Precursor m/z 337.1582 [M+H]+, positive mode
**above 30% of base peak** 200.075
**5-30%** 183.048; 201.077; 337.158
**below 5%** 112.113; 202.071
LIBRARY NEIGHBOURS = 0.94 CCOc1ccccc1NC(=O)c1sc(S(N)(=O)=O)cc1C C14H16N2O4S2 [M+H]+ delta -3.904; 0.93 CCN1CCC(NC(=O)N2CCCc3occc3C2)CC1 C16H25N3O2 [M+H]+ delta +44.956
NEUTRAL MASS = 336.1508
CANDIDATE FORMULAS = C17H24N2O3S (+0.5 ppm), C25H20O (-1.5 ppm), C19H25ClO3 (+5.1 ppm), C14H23ClF2N4O (-5.7 ppm), C14H28N2O3S2 (-9.6 ppm); 50 CHNOPSFCl formulas within 10 ppm
FORMULA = C17H24N2O3S
FRAGMENTS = 200.075 C9H14NO2S+, 183.048 C9H11O2S+
SMILES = O=C(NCCCS(=O)(=O)c1ccccc1)NC1CC2CCC1C2
INSTRUMENT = Bruker timsTOF Pro 2
COLLISION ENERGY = 20 eV
CCS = 182.7
